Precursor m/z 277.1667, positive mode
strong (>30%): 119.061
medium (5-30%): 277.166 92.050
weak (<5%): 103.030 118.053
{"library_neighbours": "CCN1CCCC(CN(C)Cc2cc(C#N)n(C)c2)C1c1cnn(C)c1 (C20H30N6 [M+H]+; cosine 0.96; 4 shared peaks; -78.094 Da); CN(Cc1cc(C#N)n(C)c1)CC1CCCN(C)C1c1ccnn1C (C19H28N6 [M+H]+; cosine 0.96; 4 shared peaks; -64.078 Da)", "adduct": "[M+H]+", "neutral_mass": "276.1586", "formula": "C14H20N4O2", "precursor_ion": "C14H21N4O2+", "fragments": "119.061 C7H7N2+, 92.050 C6H6N+", "smiles": "Cn1cc(CN2CCCC(O)(CC(N)=O)C2)cc1C#N", "instrument": "Bruker timsTOF Pro 2", "collision_energy": "20/40/60 eV combined", "ccs": "169.3"}
